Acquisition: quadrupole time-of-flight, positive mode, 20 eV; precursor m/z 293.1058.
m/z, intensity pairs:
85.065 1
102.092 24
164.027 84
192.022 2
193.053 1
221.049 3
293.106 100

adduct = [M+H]+
candidate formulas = C15H17ClN2O2 (+2.3 ppm), C7H15F3N4O5 (-3.2 ppm), C11H15F3N4S (+5.4 ppm), C9H12N10S (+6.2 ppm); 41 CHNOPSFCl formulas within 10 ppm
formula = C15H17ClN2O2
smiles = O=C(Cc1c[nH]c2cc(Cl)ccc12)NCC1CCOC1
